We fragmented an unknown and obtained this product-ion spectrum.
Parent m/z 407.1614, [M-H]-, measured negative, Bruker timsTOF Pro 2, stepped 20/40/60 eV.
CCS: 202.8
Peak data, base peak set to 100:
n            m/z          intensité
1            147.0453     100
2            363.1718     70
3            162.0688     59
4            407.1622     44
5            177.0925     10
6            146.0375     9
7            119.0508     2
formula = C23H24N2O5
smiles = COc1cc2c(cc1OC)C(CC(=O)O)N(C(=O)c1cccc3c1ccn3C)CC2
name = 2-[6,7-dimethoxy-2-(1-methyl-1H-indole-4-carbonyl)-1,2,3,4-tetrahydroisoquinolin-1-yl]acetic acid
